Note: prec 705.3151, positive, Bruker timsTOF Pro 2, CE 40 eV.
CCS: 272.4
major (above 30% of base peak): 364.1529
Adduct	[2M+Na]+
Neutral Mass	341.1627
Formula	C20H23NO4
